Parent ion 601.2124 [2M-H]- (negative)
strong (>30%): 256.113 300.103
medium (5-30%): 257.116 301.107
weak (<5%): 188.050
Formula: C12H19N3O4S
Fragments: 300.103 C12H18N3O4S-
Smiles: Cc1nn(C)c(C)c1S(=O)(=O)N1CC(C)C(C(=O)O)C1
Instrument: Bruker timsTOF Pro 2
Collision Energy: 40 eV
Ccs: 226.1
